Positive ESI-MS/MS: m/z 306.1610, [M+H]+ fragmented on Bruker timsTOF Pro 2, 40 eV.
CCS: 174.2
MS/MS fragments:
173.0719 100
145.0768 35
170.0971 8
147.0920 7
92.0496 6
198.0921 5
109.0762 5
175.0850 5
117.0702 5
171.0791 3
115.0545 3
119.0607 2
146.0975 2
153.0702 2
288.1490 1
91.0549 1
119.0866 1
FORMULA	C19H19N3O
SMILES	c12cccc(C)n1c(=O)cc(CN1CCc3ccccc3C1)n2
